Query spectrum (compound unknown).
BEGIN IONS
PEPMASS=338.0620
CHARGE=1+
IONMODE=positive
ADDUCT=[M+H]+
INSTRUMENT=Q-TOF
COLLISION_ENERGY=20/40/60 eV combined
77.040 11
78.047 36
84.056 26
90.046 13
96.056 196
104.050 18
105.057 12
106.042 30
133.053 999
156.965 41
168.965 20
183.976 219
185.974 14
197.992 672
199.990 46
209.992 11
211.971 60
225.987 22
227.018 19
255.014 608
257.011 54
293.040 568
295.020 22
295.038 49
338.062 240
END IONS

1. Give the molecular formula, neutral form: C13H16BrN5O
2. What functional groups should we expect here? amide; tertiary amine; benzene ring; aryl bromide
3. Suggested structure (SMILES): c1nc(CN(C)C(C(N)=O)c2cccc(Br)c2)n(C)n1
